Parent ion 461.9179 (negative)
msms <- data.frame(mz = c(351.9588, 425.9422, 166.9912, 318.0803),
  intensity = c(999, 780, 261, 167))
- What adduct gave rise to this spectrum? [M+Cl]-
- What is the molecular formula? C14H10IN3O3S
- Peak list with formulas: 425.9422 C14H9IN3O3S-
- What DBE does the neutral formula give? 11
- In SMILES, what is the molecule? O=C(CSc1nnc(-c2ccco2)o1)Nc1ccc(I)cc1
- Instrument: Orbitrap ID-X
- Collision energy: 20% (normalized)
